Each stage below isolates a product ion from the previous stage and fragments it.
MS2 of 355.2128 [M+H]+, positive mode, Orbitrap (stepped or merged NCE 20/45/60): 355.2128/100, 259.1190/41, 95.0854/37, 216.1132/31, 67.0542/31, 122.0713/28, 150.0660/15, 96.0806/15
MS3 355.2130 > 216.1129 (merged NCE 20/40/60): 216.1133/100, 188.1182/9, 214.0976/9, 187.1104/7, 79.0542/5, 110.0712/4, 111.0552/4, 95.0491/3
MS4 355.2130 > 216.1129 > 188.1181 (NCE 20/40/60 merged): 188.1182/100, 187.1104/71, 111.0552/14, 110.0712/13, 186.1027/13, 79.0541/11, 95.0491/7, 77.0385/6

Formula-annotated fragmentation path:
C20H27N4O2+ -(C8H13NO)-> C12H14N3O+ -(CO)-> C11H14N3+
1. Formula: C20H26N4O2
2. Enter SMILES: O=C(C1CCCC2CC21)N1CCC2(C1)CN(c1ncc3c(n1)COC3)C2
